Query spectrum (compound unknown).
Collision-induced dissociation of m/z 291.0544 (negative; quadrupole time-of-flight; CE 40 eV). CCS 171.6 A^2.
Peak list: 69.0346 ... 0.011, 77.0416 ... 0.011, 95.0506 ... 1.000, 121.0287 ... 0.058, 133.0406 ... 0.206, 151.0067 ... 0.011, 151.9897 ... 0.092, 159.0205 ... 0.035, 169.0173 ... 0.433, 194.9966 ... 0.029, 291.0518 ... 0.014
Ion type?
[M-H]-
From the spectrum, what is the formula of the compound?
C14H13ClN2O3
Canonical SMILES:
CCc1ccc(C(=O)Nc2ccc(C(N)=O)c(Cl)c2)o1
